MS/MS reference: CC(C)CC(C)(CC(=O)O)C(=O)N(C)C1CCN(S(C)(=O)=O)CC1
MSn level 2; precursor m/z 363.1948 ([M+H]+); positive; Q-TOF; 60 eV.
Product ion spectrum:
**> 30 %** 84.082
**5–30 %** 162.059,108.012,83.086,83.074,82.066
Ion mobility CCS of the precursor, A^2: 189.3
